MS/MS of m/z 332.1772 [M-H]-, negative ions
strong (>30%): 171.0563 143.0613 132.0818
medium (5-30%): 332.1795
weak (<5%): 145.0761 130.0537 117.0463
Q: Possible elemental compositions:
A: C21H23N3O (+1.1 ppm), C8H22F3N9O2 (-1.1 ppm), C14H28N3O4P (+8.2 ppm); 27 CHNOPSFCl formulas within 10 ppm
Q: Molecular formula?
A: C21H23N3O
Q: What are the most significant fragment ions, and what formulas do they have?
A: 171.0563 C10H7N2O-, 143.0613 C9H7N2-, 132.0818 C9H10N-
Q: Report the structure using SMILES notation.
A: O=C(CCc1nc2ccccc2[nH]1)NCC1(c2ccccc2)CCC1
Q: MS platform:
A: Bruker timsTOF Pro 2
Q: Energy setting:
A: 40 eV
Q: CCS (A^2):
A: 180.3
